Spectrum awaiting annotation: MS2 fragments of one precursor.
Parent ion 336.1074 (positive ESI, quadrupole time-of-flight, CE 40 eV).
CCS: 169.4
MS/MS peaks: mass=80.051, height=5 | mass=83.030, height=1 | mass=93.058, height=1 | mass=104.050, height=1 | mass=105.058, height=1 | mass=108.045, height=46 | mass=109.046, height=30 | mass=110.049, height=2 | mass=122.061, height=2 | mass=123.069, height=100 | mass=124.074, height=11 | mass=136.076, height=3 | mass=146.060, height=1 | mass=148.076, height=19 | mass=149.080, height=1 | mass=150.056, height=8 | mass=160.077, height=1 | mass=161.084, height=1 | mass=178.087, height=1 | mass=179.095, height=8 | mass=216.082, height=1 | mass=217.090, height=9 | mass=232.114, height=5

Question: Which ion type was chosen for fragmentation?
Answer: [M+H]+
Question: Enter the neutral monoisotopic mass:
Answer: 335.0991
Question: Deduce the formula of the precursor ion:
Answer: C17H19FNO3S+
Question: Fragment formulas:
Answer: 109.046 C7H6F+
Question: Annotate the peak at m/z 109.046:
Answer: C7H6F+
Question: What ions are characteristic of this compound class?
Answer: 109.046 = fluorobenzyl
Question: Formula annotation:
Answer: C17H18FNO3S
Question: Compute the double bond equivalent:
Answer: 9
Question: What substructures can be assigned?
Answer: amide; methoxy; benzene ring; aryl fluoride
Question: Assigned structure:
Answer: COc1ccccc1NC(=O)C(C)S(=O)Cc1cccc(F)c1
